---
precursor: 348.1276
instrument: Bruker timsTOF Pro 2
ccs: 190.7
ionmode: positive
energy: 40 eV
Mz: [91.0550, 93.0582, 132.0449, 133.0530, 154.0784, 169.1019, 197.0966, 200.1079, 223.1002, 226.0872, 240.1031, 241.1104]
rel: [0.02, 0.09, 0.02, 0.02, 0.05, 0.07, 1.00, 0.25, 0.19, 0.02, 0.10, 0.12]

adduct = [M+H]+
candidate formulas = C18H21NO4S (+3.4 ppm), C13H19F2N5O2S (-7.0 ppm), C12H26FNO5S2 (-9.6 ppm); 70 CHNOPSFCl formulas within 10 ppm
formula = C18H21NO4S
rdbe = 9
smiles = O(c1ccc(NC(=O)CS(=O)(=O)C(C)C)cc1)c1cccc(C)c1
name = N-[4-(3-methylphenoxy)phenyl]-2-(propane-2-sulfonyl)acetamide
